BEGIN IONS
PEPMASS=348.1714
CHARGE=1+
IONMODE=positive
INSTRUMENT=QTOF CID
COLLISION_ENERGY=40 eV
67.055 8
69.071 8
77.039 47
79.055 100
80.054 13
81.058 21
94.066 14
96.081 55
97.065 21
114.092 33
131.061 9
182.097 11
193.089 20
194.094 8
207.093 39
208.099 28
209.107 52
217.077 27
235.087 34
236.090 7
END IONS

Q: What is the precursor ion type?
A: [M+H]+
Q: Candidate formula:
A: C21H21N3O2
Q: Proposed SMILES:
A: O=C(Nc1c(-c2ccccc2)[nH]c2ccccc12)N1CC2C(CO)C2C1
